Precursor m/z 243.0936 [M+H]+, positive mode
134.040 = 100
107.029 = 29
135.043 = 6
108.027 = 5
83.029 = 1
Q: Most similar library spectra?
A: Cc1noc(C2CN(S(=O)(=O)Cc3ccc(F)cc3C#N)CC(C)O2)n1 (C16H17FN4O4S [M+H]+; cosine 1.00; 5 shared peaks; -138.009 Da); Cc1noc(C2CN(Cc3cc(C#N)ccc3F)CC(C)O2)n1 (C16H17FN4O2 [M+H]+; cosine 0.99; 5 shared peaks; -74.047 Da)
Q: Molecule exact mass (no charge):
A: 242.0855
Q: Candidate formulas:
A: C14H11FN2O (+3.2 ppm), C14H14N2S (-6.0 ppm), C10H20Cl2O2 (+9.5 ppm); 18 CHNOPSFCl formulas within 10 ppm
Q: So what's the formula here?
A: C14H11FN2O
Q: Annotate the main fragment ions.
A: 134.040 C8H5FN+; 107.029 C7H4F+
Q: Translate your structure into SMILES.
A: Cc1cccn(Cc2ccc(C#N)cc2F)c1=O
Q: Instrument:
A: Bruker timsTOF Pro 2
Q: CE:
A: 40 eV
Q: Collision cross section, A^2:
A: 155.0
